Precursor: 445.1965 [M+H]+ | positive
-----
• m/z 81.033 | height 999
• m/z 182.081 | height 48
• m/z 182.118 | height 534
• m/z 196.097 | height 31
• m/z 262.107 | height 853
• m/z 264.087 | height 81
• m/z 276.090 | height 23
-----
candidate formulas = C21H30F2N2O4S (-0.5 ppm), C23H28N2O7 (-1.0 ppm), C21H28ClF3N4O (-2.6 ppm); 91 CHNOPSFCl formulas within 5 ppm
formula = C23H28N2O7
groups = amide; lactam; methoxy; benzene ring
smiles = c1(NC(=O)C2C3C=CC4(CN(CC5CCCO5)C(=O)C24)O3)cc(OC)c(OC)c(OC)c1
instrument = Orbitrap ID-X
collision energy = 20% (normalized)
